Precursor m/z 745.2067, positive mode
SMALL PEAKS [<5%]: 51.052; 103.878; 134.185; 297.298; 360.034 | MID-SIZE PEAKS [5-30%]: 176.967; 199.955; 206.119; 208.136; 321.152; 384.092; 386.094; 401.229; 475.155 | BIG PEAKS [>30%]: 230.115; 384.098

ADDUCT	[2M+Na]+
FORMULA	C19H20ClNO4
FRAGMENTS	230.115 C12H17NNaO2+, 206.119 C12H16NO2+
RDBE	10
SMILES	COc1cc2c(cc1OC)CCN(C(=O)c1cc(Cl)ccc1O)CC2
INSTRUMENT	Bruker timsTOF Pro 2
COLLISION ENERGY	60 eV
CCS	257.3
